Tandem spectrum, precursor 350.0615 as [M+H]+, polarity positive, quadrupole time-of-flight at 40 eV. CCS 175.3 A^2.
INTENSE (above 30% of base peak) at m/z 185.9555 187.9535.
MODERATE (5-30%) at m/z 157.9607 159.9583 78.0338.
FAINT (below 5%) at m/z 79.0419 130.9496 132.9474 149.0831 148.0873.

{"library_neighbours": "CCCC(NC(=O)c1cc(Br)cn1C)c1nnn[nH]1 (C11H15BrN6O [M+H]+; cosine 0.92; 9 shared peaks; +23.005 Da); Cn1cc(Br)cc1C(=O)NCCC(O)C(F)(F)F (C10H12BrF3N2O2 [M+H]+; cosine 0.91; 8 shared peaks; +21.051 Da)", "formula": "C14H16BrN5O", "fragments": "185.9555 C6H5BrNO+; 157.9607 C5H5BrN+; 149.0831 C7H9N4+; 79.0419 C5H5N+; 78.0338 C5H4N+", "rdbe": "9", "smiles": "Cn1cc(Br)cc1C(=O)N1CCN(c2ncccn2)CC1"}
